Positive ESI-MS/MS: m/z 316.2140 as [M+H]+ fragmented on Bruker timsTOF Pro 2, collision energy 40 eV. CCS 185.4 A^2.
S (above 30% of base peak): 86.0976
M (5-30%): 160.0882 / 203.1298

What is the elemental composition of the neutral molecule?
C17H25N5O
Give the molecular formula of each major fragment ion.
203.1298 C11H15N4+; 160.0882 C9H10N3+; 86.0976 C5H12N+
Resolved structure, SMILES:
C1CN(c2cccc3[nH]ncc23)CCN1C(=O)CN(C)C(C)C
